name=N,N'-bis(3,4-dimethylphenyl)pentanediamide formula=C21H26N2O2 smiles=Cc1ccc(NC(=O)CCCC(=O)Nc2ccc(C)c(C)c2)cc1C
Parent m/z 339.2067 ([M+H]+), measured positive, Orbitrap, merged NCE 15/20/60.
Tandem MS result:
big peaks [30-100%] at m/z 218.118, 190.123, 120.080.
mid-size peaks [5-30%] at m/z 148.075, 122.096.
small peaks [0-5%] at m/z 339.207, 105.070.
